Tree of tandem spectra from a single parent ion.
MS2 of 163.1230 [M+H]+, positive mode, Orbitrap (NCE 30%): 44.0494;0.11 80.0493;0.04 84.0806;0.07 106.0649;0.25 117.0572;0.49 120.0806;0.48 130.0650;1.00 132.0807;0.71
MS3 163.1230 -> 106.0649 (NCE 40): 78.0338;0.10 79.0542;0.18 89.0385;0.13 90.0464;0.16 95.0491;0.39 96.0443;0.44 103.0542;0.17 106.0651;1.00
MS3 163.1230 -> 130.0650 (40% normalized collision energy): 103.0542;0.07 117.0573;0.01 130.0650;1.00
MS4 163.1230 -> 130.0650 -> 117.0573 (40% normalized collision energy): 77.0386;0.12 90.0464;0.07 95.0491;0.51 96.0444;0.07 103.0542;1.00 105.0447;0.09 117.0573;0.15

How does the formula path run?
C10H15N2+ -(C3H7N)-> C7H8N+
C10H15N2+ -(CH7N)-> C9H8N+ -(CH)-> C8H7N+
{"formula": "C10H14N2", "smiles": "CNCCC=Cc1cccnc1", "name": "Metanicotine", "reported_from": "Duboisia hopwoodii"}
